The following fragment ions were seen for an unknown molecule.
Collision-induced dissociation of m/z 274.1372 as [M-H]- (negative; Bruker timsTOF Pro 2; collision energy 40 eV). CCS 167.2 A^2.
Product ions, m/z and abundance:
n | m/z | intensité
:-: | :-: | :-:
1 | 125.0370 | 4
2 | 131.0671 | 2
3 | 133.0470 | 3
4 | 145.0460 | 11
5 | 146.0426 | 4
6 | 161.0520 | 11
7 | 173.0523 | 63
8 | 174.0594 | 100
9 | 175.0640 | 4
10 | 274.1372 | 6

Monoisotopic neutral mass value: 275.1434
Which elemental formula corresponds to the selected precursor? C15H17FN3O-
Identify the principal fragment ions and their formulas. 174.0594 C10H7FN2-, 173.0523 C10H6FN2-, 161.0520 C9H6FN2-, 146.0426 C9H5FN-
Label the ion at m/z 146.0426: C9H5FN-
Which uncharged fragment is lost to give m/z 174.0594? C5H10NO
Composition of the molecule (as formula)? C15H18FN3O
Total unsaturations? 8
Contained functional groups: secondary amine; benzene ring; pyrazole; aryl fluoride
Name: (3S)-N-{[3-(4-fluorophenyl)-1H-pyrazol-4-yl]methyl}oxan-3-amine
Translate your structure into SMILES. Fc1ccc(-c2n[nH]cc2CNC2CCCOC2)cc1
